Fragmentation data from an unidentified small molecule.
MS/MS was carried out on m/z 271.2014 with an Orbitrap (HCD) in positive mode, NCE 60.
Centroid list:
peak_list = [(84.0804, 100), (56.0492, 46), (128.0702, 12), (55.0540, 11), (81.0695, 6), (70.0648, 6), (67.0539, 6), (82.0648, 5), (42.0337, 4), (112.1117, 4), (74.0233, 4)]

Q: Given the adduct [M+H]+, what is the neutral mass? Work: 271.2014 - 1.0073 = 270.1941 Da.
The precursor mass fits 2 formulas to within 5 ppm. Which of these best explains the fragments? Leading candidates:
C14H26N2O3 -0.8 ppm, 100%
C7H23FN8O2 +4.9 ppm, 0%
Record: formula C14H26N2O3; mass accuracy -0.8 ppm; RDBE 3; chosen by fragment support.
Product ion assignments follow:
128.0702 C6H10NO2+, loss of C8H17NO
84.0804 C5H10N+, loss of C9H17NO3; tetrahydropyridinium (piperidine type)
82.0648 C5H8N+, loss of C9H19NO3
81.0695 C6H9+, loss of C8H18N2O3
70.0648 C4H8N+, loss of C10H19NO3
67.0539 C5H7+, loss of C9H20N2O3
56.0492 C3H6N+, loss of C11H21NO3
55.0540 C4H7+, loss of C10H20N2O3
42.0337 C2H4N+, loss of C12H23NO3
For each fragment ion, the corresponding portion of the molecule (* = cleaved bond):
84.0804 *C1CCN(*)CC1
82.0648 *C1CCN(*)CC1
81.0695 *CC1CCCC1*
67.0539 *C1CCCC1*
Answer: C14H26N2O3, CCOC(=O)N1CCC(NCC2CCCC2O)CC1
